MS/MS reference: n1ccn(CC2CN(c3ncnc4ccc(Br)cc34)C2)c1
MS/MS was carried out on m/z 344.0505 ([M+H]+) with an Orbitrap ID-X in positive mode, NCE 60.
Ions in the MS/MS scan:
53.0383:7[C4H5+] 67.0539:10 70.0647:11[C4H8N+] 81.0443:45[C4H5N2+] 94.0647:30[C6H8N+] 95.0488:8 104.0491:8[C7H6N+] 106.0521:35[C6H6N2+] 107.0599:35[C6H7N2+] 109.0756:32[C6H9N2+] 119.0600:34[C7H7N2+] 121.0756:100[C7H9N2+] 157.0630:31[C9H7N3+] 196.0867:8[C12H10N3+] 206.9552:23[C8H4BrN2+] 208.9709:12[C8H6BrN2+] 223.9818:27[C8H7BrN3+] 235.9816:65[C9H7BrN3+] 247.9818:8[C10H7BrN3+] 261.9973:9[C11H9BrN3+]
